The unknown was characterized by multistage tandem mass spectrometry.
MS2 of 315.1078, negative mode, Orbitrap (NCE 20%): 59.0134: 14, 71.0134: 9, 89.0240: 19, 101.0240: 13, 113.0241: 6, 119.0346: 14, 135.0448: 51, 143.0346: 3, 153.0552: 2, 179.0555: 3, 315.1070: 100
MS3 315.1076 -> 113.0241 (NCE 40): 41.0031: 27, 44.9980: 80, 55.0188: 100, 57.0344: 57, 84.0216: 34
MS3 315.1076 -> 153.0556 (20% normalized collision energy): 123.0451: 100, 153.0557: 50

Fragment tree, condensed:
C14H19O8- -(C9H14O5)-> C5H5O3-
C14H19O8- -(C6H10O5)-> C8H9O3-
Adduct	[M-H]-
Formula	C14H20O8
Class	Organooxygen compounds / Carbohydrates and carbohydrate conjugates
Np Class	Shikimates and Phenylpropanoids / Phenylethanoids (C6-C2)
Smiles	OCC1OC(OCCc2ccc(O)c(O)c2)C(O)C(O)C1O
Name	dopaol beta-D-glucoside
